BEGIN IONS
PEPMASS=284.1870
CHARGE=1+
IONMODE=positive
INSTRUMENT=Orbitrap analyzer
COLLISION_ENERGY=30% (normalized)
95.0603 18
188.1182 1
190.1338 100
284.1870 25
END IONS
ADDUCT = [M+H]+
CANDIDATE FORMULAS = C16H21N5 (+0.1 ppm), C13H22FN5O (-3.9 ppm), C15H25NO4 (+4.8 ppm); 5 CHNOPSFCl formulas within 5 ppm
FORMULA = C16H21N5
PRECURSOR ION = C16H22N5+
FRAGMENTS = 190.1338 C11H16N3+; 95.0603 C5H7N2+
SMILES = N(C)(Cc1cn[nH]c1C)c1nc(C2CC2)nc2c1CCC2
